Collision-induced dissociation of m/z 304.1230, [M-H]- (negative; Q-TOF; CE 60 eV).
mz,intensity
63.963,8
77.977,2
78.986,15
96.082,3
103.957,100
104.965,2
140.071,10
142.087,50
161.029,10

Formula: C13H23NO5S
Smiles: CC(C)(C)S(=O)(=O)CC(=O)N1CCC(CC(=O)O)CC1
